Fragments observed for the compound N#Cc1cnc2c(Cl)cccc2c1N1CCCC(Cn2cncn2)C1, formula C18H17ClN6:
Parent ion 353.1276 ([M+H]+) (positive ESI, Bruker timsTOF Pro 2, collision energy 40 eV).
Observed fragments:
81.0698:31[C6H9+] 150.1030:35[C8H12N3+] 181.0642:35[C11H7N3+] 194.0715:29[C12H8N3+] 195.0792:58[C12H9N3+] 204.0328:59[C10H7ClN3+] 216.0336:91[C11H7ClN3+] 229.0474:35 230.0484:100[C12H9ClN3+] 242.0495:51[C13H9ClN3+] 267.0674:49 284.0952:82[C16H15ClN3+] 353.1276:44[C18H18ClN6+]
